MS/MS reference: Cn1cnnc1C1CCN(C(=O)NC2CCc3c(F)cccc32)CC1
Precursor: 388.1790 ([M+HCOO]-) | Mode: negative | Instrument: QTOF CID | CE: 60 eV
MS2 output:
strong (>30%): 95.0298 [C6H4F-]
medium (5-30%): 94.0121 133.0425
weak (<5%): 119.0613 [C7H7N2-]
CCS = 191.5
